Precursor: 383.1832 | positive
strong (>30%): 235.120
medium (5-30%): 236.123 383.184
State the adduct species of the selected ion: [M+H]+. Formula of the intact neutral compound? C19H22N6O3. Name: 3-[3-(4-methoxyphenyl)-1,2,4-oxadiazol-5-yl]-1-[4-(4H-1,2,4-triazol-3-yl)piperidin-1-yl]propan-1-one. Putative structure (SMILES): COc1ccc(-c2noc(CCC(=O)N3CCC(c4nnc[nH]4)CC3)n2)cc1. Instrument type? Bruker timsTOF Pro 2. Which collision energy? 20 eV. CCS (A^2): 197.4.
